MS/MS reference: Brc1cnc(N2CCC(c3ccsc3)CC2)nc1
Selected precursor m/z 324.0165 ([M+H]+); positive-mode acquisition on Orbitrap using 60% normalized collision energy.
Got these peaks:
| m/z | height % | label |
| --- | --- | --- |
| 55.0541 | 3 | C4H7+ |
| 67.0541 | 3 | C5H7+ |
| 97.0105 | 4 | C5H5S+ |
| 107.0477 | 5 | C5H5N3+ |
| 123.0262 | 4 | C7H7S+ |
| 133.0635 | 3 | C7H7N3+ |
| 158.9552 | 3 | C4H4BrN2+ |
| 173.9663 | 4 | C4H5BrN3+ |
| 183.9505 | 6 | C5H3BrN3+ |
| 185.9661 | 100 | C5H5BrN3+ |
| 211.9818 | 51 | C7H7BrN3+ |
| 237.9976 | 3 | C9H9BrN3+ |
| 240.0129 | 10 | C9H11BrN3+ |
